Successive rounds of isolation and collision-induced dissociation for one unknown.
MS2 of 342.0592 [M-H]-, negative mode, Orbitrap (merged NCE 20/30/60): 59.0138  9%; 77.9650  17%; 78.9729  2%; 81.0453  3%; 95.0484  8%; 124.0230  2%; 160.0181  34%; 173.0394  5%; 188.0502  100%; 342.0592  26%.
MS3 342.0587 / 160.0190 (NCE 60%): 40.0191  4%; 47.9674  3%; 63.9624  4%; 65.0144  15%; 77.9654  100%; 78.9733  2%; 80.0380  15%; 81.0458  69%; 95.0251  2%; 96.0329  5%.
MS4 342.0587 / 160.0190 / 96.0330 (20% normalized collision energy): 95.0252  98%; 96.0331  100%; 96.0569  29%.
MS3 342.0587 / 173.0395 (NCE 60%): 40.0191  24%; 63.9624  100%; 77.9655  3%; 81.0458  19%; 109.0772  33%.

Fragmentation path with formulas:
C13H16N3O4S2-, minus C7H7NO2S gives C6H9N2O2S-
- What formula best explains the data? C13H17N3O4S2
- Putative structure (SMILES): c1c(S(=O)(=O)NC(CC(=O)O)c2ccsc2)nc(C)n1CC
